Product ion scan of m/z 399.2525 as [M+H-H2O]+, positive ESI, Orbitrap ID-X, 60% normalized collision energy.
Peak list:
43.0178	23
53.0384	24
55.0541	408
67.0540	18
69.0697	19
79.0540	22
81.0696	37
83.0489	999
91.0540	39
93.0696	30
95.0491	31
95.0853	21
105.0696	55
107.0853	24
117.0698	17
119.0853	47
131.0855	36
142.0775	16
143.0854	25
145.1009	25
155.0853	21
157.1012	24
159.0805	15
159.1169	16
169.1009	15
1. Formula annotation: C25H36O5
2. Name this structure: vibsanin B
3. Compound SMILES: CC(C)=CCCC1(C)C=CC(OC(=O)C=C(C)C)C(C)(O)C=CC(=O)C(CO)=CC1
